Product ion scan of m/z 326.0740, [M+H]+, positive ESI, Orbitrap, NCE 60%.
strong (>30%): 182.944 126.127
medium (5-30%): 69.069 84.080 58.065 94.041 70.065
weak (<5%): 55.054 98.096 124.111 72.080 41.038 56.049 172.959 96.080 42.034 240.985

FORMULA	C15H20BrNO2
SMILES	CC(CN1CCCCC1)OC(=O)c1ccccc1Br
NAME	1-(piperidin-1-yl)propan-2-yl 2-bromobenzoate
